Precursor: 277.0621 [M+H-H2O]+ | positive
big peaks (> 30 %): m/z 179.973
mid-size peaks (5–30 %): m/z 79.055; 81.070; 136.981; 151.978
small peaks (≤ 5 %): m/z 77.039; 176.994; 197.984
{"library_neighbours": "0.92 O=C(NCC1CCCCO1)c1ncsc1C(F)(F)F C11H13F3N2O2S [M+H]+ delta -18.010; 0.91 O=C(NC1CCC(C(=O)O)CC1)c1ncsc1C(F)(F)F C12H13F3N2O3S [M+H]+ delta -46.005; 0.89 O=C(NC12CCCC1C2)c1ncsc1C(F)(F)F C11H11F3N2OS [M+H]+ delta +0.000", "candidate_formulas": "C11H13F3N2O2S (+1.4 ppm), C10H12F2N2O6 (-3.2 ppm), C9H18F3O3PS (-4.2 ppm), C11H19ClN2OS2 (+9.0 ppm), C8H15Cl2F3N4 (+9.5 ppm); 57 CHNOPSFCl formulas within 10 ppm", "formula": "C11H13F3N2O2S", "fragments": "179.973 C5HF3NOS+; 151.978 C4HF3NS+; 136.981 C5HN2OS+; 81.070 C6H9+; 79.055 C6H7+", "smiles": "O=C(NCC1(O)CCCC1)c1ncsc1C(F)(F)F", "name": "N-[(1-hydroxycyclopentyl)methyl]-5-(trifluoromethyl)-1,3-thiazole-4-carboxamide", "instrument": "Bruker timsTOF Pro 2", "collision_energy": "40 eV", "ccs": "159.1"}
